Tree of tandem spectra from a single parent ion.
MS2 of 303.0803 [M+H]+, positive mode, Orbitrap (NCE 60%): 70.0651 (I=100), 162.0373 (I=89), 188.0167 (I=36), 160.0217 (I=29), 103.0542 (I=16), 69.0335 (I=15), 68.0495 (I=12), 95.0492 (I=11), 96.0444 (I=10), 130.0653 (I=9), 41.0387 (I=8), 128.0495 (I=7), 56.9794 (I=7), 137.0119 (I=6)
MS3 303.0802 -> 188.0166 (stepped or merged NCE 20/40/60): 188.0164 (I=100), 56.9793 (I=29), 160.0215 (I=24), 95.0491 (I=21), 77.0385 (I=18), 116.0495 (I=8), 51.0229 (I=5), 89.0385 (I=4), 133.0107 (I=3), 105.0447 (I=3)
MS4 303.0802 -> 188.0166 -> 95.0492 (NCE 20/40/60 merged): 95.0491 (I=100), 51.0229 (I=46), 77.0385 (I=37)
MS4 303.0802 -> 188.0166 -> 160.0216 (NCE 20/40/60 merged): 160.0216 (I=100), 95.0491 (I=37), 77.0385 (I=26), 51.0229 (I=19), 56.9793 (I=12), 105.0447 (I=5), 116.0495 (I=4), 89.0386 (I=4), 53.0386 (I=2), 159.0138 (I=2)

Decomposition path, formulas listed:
C15H15N2O3S+ -(C5H9NO2)-> C10H6NOS+ -(CO)-> C9H6NS+
Formula: C15H14N2O3S
Smiles: O=C(O)C1CCN(C(=O)c2cc(-c3ccccc3)ns2)C1
